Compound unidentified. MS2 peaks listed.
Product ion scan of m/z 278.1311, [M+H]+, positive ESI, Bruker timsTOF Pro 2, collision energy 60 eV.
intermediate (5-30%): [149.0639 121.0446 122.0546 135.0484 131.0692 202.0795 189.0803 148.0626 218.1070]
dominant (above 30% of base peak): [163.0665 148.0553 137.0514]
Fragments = 148.0626 C8H8N2O+
Formula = C14H19N3OS
Rdbe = 7
Smiles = CC(C)(NCc1noc2c1CCCC2)c1nccs1
Name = [(4,5,6,7-tetrahydro-1,2-benzoxazol-3-yl)methyl][2-(1,3-thiazol-2-yl)propan-2-yl]amine
